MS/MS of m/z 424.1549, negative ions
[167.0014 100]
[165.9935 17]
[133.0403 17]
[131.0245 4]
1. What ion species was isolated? [M-H]-
2. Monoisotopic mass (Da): 425.1619
3. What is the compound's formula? C22H24ClN5O2
4. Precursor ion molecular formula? C22H23ClN5O2-
5. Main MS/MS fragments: 167.0014 C7H4ClN2O-, 133.0403 C7H5N2O-, 131.0245 C7H3N2O-
6. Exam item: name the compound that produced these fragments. domperidone
7. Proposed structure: O=c1[nH]c2ccccc2n1CCCN1CCC(n2c(=O)[nH]c3cc(Cl)ccc32)CC1
8. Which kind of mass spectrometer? Orbitrap ID-X
9. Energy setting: 60% (normalized)
